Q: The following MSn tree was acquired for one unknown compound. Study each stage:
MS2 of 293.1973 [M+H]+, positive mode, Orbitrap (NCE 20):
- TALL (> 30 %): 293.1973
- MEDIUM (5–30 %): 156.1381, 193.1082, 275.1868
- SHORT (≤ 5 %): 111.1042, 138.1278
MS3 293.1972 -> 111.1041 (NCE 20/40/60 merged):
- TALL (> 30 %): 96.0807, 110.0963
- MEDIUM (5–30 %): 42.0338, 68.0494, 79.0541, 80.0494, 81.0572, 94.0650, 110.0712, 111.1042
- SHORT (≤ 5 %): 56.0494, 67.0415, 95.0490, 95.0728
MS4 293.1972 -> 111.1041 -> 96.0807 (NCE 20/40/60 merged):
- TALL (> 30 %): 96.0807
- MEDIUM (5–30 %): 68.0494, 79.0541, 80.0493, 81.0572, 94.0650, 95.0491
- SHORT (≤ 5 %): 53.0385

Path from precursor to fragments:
C15H25N4O2+ -(C8H12N3O2)-> C7H13N+ -(CH3)-> C6H10N+
Candidate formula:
C15H24N4O2
Annotated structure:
Cn1cc(N2CCC(N3CCC(O)C(C)(C)C3)C2=O)cn1
